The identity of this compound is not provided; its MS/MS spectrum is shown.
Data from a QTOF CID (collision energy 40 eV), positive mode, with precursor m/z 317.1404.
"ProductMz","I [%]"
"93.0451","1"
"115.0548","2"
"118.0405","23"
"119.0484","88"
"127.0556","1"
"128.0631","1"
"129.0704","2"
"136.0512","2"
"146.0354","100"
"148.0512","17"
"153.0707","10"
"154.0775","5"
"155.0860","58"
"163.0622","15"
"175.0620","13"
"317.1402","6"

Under [M+H]+, neutral M equals 317.1404 - 1.0073 = 316.1331 Da.
Candidates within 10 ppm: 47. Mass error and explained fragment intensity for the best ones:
C11H18ClFN8 +1.3 ppm, 65%
C16H17FN4O2 -1.4 ppm, 98%
C19H16N4O +2.3 ppm, 98%
C9H14F2N10O +3.5 ppm, 97%
C16H20N4OS -8.4 ppm, 98%
Rather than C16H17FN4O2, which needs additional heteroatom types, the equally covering C19H16N4O is selected (+2.3 ppm, RDBE 14).
MS2 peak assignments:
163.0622 C7H7N4O+, loss of C12H10
155.0860 C12H11+, loss of C7H6N4O
148.0512 C7H6N3O+, loss of C12H11N
146.0354 C7H4N3O+, loss of C12H13N
118.0405 C6H4N3+, loss of C13H13NO
Fragment-to-structure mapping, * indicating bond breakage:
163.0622 *NC(=O)c1cnc2[nH]cnc2c1
155.0860 *CCc1cccc2ccccc12
148.0512 *C(=O)c1cnc2[nH]cnc2c1
146.0354 *C(=O)c1cnc2[nH]cnc2c1
Our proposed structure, O=C(NCCc1cccc2ccccc12)c1cnc2[nH]cnc2c1, matches the formula C19H16N4O.
